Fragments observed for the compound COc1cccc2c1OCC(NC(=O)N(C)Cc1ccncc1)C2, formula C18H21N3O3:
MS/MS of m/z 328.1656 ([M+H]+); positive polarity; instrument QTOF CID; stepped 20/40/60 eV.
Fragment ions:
strong (>30%): 328.167 [C18H22N3O3+] 121.076 [C7H9N2+]
medium (5-30%): 92.050 [C6H6N+] 80.050 [C5H6N+] 94.066 [C6H8N+] 149.071 [C8H9N2O+] 103.055 [C8H7+] 123.092 [C7H11N2+]
